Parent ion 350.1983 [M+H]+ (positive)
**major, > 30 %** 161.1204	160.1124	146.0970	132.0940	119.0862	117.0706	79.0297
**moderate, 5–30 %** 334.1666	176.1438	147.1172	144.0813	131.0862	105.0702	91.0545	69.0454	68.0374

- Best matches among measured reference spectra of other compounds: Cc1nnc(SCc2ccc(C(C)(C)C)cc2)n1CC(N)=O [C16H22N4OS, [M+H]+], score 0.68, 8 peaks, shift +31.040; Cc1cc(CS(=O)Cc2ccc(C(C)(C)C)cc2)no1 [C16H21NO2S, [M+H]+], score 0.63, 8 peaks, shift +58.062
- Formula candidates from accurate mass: C20H23N5O (+2.2 ppm), C15H23F4N5 (+5.9 ppm), C9H25F2N7O5 (+7.2 ppm), C20H28FNOS (+9.9 ppm); 29 CHNOPSFCl formulas within 10 ppm
- Determine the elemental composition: C20H23N5O
- Motif-indicating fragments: 91.0545 = benzyl/tropylium
- Please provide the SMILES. CN(Cc1ccc(C(C)(C)C)cc1)C(=O)c1ccc(-n2ccnc2)nn1
- MS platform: Bruker timsTOF Pro 2
- Which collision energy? 60 eV
- CCS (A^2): 193.5
